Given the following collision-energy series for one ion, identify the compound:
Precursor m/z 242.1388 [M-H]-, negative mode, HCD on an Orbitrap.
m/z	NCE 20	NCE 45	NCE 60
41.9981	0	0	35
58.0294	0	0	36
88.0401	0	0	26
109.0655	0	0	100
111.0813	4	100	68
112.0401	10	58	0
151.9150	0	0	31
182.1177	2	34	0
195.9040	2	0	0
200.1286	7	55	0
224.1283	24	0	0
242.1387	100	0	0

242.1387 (C12H20NO4-) dominates at low energy and 109.0655 (C7H9O-) at high energy.
What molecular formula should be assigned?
C12H21NO4
In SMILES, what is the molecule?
CC(=O)NC(C)C(=O)CCCCC(C)C(=O)O
Name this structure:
8-acetamido-2-methyl-7-oxononanoic acid
